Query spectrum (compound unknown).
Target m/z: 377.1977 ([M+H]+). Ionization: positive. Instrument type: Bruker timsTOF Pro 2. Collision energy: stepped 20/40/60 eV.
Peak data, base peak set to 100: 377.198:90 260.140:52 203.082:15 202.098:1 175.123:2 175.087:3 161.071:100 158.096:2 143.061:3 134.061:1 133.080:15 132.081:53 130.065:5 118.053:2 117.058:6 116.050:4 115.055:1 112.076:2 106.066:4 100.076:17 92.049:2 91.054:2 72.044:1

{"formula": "C22H24N4O2", "smiles": "Cc1[nH]c(=O)c(C#N)c(C)c1CCC(=O)NCCCn1ccc2ccccc21", "name": "3-(5-cyano-2,4-dimethyl-6-oxo-1,6-dihydropyridin-3-yl)-N-[3-(1H-indol-1-yl)propyl]propanamide"}
